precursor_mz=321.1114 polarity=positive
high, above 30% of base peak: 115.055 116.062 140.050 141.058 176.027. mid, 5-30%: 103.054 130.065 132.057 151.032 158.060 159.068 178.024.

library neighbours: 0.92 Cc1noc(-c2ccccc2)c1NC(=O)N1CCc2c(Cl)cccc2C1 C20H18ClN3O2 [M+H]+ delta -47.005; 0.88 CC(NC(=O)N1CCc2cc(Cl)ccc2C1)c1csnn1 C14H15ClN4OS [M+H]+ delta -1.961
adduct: [M+H]+
neutral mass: 320.1040
formula: C15H17ClN4O2
fragments: 176.027 C10H7ClN+; 141.058 C10H7N+; 140.050 C10H6N+; 116.062 C9H8+; 115.055 C9H7+
smiles: Cc1noc(CCNC(=O)N2CCc3c(Cl)cccc3C2)n1
instrument: Bruker timsTOF Pro 2
collision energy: 60 eV
ccs: 175.6
